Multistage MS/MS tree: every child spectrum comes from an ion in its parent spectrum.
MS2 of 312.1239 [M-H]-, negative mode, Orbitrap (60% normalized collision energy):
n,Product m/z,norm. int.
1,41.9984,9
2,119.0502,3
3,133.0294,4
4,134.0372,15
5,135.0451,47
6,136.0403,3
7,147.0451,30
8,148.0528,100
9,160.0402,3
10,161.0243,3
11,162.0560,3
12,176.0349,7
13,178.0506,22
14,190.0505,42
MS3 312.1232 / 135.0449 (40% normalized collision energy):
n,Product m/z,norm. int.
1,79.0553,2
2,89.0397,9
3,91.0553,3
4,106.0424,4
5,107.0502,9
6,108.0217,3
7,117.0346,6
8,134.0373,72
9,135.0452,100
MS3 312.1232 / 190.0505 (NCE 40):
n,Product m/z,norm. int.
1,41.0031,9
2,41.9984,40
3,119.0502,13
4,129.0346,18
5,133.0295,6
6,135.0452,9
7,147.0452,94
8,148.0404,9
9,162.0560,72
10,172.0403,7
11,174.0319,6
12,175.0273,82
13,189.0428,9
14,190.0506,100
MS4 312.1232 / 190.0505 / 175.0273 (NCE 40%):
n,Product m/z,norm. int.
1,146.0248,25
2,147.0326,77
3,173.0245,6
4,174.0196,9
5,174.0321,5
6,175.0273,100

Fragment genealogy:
C18H18NO4-, minus C10H11NO2 gives C8H7O2-
C18H18NO4-, minus C8H10O gives C10H8NO3-, minus CH3 gives C9H5NO3-
formula	C18H19NO4
smiles	N(CCc1ccc(O)cc1)C(=O)C=Cc1ccc(O)c(OC)c1
name	N-trans-Feruloyltyramine
